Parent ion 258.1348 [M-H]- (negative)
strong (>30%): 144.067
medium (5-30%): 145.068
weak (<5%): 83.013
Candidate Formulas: C12H21NO5 (+0.4 ppm), C13H17N5O (-4.8 ppm), C13H22FNOS (+5.6 ppm); 7 CHNOPSFCl formulas within 10 ppm
Formula: C12H21NO5
Fragments: 144.067 C6H10NO3-; 83.013 C4H3O2-
Name: 2-[4-(3-methoxy-3-methylbutanoyl)morpholin-3-yl]acetic acid
Smiles: C(C(=O)N1CCOCC1CC(=O)O)C(C)(C)OC
Instrument: Bruker timsTOF Pro 2
Collision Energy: 20/40/60 eV combined
Ccs: 180.1
